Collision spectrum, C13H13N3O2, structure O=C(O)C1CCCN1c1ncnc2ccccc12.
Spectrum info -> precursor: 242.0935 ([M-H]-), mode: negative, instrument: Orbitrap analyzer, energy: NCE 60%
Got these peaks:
(40.0188 36), (102.0345 53), (127.0298 3), (129.0454 5), (143.0611 100), (144.0563 6), (146.0242 3), (147.0560 26), (155.0485 3), (168.0562 16), (170.0720 18)
